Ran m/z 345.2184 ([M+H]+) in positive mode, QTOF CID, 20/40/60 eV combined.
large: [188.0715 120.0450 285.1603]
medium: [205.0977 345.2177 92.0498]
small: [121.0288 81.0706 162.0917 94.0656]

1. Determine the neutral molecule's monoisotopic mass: 344.2100
2. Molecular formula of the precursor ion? C20H29N2O3+
3. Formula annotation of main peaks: 285.1603 C17H21N2O2+, 188.0715 C11H10NO2+, 120.0450 C7H6NO+
4. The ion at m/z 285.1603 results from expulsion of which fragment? C3H8O
5. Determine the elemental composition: C20H28N2O3
6. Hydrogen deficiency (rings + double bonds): 8
7. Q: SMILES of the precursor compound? CC(C)OC1CCC(NC(=O)c2ccc(NC(=O)C3CC3)cc2)CC1
8. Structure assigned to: 4-cyclopropaneamido-N-[4-(propan-2-yloxy)cyclohexyl]benzamide
